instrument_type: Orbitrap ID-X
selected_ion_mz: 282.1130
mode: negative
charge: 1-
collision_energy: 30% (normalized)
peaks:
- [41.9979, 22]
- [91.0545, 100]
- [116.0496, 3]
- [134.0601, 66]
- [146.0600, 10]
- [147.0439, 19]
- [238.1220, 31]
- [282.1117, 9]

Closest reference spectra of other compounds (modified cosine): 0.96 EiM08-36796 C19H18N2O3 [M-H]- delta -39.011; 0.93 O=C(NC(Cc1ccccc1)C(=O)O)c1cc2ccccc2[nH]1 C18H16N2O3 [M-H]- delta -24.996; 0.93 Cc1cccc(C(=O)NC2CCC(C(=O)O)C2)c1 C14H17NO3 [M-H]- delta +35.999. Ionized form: [M-H]-. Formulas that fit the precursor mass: C7H15F2N7O3 (-0.6 ppm), C17H17NO3 (-2.0 ppm), C8H19FN5O3P (-2.4 ppm); 13 CHNOPSFCl formulas within 5 ppm. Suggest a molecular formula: C17H17NO3. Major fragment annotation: 238.1220 C16H16NO-, 147.0439 C9H7O2-, 134.0601 C8H8NO-, 91.0545 C7H7-, 41.9979 CNO-. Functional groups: carboxylic acid, amide, benzene ring. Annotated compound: p-toluic-acid L-phenylalanine. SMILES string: C(=O)(O)C(Cc1ccccc1)NC(=O)c1ccc(C)cc1.
